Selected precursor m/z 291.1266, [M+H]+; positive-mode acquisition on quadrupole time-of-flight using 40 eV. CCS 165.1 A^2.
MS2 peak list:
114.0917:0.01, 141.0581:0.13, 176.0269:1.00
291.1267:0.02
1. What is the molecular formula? C16H19ClN2O
2. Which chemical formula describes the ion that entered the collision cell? C16H20ClN2O+
3. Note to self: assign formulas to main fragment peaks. 176.0269 C10H7ClN+, 141.0581 C10H7N+
4. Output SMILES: OCC1CCN(Cc2cc(Cl)cc3cccnc23)CC1
